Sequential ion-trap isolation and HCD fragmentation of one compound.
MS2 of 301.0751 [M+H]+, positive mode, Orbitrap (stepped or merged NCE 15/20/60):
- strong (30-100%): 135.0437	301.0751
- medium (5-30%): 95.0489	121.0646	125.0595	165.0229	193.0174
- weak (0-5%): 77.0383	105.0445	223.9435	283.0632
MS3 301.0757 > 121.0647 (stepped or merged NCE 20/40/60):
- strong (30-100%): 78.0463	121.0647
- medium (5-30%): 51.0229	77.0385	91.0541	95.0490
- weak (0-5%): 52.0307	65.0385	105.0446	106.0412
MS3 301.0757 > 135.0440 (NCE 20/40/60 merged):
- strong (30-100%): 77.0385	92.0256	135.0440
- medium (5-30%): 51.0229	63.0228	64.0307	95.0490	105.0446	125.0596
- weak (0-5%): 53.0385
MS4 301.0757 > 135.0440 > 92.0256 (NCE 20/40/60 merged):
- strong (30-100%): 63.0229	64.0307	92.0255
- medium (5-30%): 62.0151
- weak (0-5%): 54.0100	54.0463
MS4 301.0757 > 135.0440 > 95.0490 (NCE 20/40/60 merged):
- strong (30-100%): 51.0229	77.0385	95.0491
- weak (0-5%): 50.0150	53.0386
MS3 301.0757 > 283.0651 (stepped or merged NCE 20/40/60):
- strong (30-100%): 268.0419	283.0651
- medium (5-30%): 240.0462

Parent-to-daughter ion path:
C14H13N4O2S+ -(C6H4N4OS)-> C8H9O+
C14H13N4O2S+ -(C6H6N4S)-> C8H7O2+ -(C2H3O)-> C6H4O+
C14H13N4O2S+ -(C6H6N4S)-> C8H7O2+ -(C2O)-> C6H7O+
C14H13N4O2S+ -(H2O)-> C14H11N4OS+
Formula	C14H12N4O2S
Smiles	COc1ccc(C(=O)CSc2ncnc3nc[nH]c23)cc1
